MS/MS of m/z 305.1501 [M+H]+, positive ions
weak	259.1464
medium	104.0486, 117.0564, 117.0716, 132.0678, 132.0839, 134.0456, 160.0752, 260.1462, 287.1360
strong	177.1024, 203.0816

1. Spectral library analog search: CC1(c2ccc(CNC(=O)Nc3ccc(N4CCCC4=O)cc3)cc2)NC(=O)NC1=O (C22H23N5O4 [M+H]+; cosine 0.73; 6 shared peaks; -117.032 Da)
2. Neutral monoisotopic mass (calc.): 304.1423
3. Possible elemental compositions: C16H20N2O4 (+1.7 ppm), C9H17F5N6 (-2.2 ppm), C10H21N6O3P (+5.1 ppm), C11H20F4N2O3 (+6.0 ppm), C17H21FN2S (+6.2 ppm); 29 CHNOPSFCl formulas within 10 ppm
4. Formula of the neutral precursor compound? C16H20N2O4
5. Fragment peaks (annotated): 203.0816 C11H11N2O2+, 177.1024 C10H13N2O+, 160.0752 C10H10NO+
6. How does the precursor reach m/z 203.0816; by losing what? C5H10O2
7. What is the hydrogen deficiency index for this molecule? 8
8. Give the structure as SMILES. CC(C)(CC(=O)Nc1cccc(N2CCCC2=O)c1)C(=O)O
9. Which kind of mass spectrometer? Bruker timsTOF Pro 2
10. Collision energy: 20/40/60 eV combined
11. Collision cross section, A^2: 186.8
